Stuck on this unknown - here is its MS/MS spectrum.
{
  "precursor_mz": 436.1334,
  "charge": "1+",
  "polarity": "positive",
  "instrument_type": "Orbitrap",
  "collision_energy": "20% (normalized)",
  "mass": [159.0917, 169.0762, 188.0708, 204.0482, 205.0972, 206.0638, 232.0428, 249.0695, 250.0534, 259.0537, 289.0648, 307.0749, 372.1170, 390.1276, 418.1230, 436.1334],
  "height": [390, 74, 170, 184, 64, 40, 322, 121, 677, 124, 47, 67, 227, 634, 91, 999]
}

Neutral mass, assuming [M+H]+: 436.1334 - 1.0073 = 435.1261 Da.
5 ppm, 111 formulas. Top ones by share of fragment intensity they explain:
C20H22FN3O5S -0.7 ppm, 100%
C15H23ClFN7O3S +1.3 ppm, 100%
C23H21N3O4S +1.9 ppm, 100%
Rather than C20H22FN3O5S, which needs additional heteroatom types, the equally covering C23H21N3O4S is selected (+1.9 ppm, RDBE 15).
With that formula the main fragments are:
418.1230 C23H20N3O3S+, loss of water (H2O)
390.1276 C22H20N3O2S+, loss of formic acid (or H2O + CO) (CH2O2)
372.1170 C22H18N3OS+, loss of CH4O3
259.0537 C13H11N2O2S+, loss of C10H11NO2
249.0695 C12H13N2O2S+, loss of C11H9NO2
232.0428 C12H10NO2S+, loss of C11H12N2O2
204.0482 C11H10NOS+, loss of C12H12N2O3
188.0708 C11H10NO2+, loss of C12H12N2O2S
159.0917 C10H11N2+, loss of C13H11NO4S; tryptophan immonium
Bond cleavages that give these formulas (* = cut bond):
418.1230 *C(=O)C(Cc1c[nH]c2ccccc12)NC(=O)Cc1csc(-c2cccc(OC)c2)n1
390.1276 *C(Cc1c[nH]c2ccccc12)NC(=O)Cc1csc(-c2cccc(OC)c2)n1
259.0537 *C(*)NC(=O)Cc1csc(-c2cccc(OC)c2)n1
249.0695 *NC(=O)Cc1csc(-c2cccc(OC)c2)n1
Annotation: C(C(=O)NC(Cc1c[nH]c2ccccc12)C(=O)O)c1csc(-c2cccc(OC)c2)n1, C23H21N3O4S
